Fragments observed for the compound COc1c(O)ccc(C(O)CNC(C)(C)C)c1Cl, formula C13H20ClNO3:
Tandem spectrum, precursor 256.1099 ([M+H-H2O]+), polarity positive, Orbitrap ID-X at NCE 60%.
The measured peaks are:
- intense: 104.049,132.044 [C8H6NO+]
- moderate: 57.070 [C4H9+],136.075 [C8H10NO+],150.055 [C8H8NO2+],155.025 [C8H8ClO+],165.078 [C9H11NO2+]
